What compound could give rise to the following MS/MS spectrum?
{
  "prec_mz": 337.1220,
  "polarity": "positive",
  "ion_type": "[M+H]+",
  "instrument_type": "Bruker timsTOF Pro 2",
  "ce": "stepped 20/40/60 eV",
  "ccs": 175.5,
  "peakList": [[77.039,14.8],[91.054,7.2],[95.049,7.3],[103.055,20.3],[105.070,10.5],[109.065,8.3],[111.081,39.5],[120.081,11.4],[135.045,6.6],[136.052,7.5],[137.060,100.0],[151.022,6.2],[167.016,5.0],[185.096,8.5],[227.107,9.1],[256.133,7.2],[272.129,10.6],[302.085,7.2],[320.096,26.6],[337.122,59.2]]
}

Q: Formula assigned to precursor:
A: C16H21N2O4S+
Q: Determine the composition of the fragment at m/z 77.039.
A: C6H5+
Q: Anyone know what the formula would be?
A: C16H20N2O4S
Q: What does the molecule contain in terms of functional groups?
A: amide, sulfonamide, benzene ring, furan
Q: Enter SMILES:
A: Cc1oc(C)c(C(=O)NCCc2ccc(S(N)(=O)=O)cc2)c1C
